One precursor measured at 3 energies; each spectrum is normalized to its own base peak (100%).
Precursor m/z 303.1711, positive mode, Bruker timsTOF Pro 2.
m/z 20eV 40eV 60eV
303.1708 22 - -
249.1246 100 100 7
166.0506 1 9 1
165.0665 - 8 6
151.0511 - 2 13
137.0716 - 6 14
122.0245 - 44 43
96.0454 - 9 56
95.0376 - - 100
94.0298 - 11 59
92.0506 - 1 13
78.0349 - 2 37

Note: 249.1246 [C13H17N2O3+] is the top peak at low CE, replaced by 95.0376 [C5H5NO+] once the energy is high.
Adduct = [M+H]+
Fragments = 249.1246 C13H17N2O3+; 151.0511 C7H7N2O2+; 137.0716 C7H9N2O+; 122.0245 C6H4NO2+; 96.0454 C5H6NO+; 95.0376 C5H5NO+; 94.0298 C5H4NO+; 92.0506 C6H6N+
Formula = C17H22N2O3
Smiles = O=C(c1ccnc(OC2CCC2)c1)N1CCOC(C2CC2)C1
